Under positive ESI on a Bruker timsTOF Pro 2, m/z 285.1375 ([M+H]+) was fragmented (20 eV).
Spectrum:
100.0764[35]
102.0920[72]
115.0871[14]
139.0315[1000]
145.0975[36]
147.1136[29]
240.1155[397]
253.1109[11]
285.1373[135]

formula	C14H21ClN2O2
smiles	COCCN(Cc1ccc(C)c(Cl)c1)C(C)C(N)=O
